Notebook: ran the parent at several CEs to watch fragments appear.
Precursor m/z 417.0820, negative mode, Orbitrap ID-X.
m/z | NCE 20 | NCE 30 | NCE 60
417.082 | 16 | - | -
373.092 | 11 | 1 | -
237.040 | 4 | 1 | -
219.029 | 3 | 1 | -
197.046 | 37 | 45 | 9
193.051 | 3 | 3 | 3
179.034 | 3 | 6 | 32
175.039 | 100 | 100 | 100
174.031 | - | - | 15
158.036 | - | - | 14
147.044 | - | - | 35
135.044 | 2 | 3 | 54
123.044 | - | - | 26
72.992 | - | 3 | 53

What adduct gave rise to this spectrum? [M-H]-
Write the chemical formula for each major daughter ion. 373.092 C19H17O8-, 197.046 C9H9O5-, 179.034 C9H7O4-, 175.039 C10H7O3-, 174.031 C10H6O3-, 158.036 C10H6O2-, 147.044 C9H7O2-, 135.044 C8H7O2-
So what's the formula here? C20H18O10
2D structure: c1(O)ccc(C=CC(=O)OC(Cc2ccc(O)c(O)c2)C(=O)O)c(CC(=O)O)c1O
Structure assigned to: Salvianolic acid D
Which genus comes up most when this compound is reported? Salvia
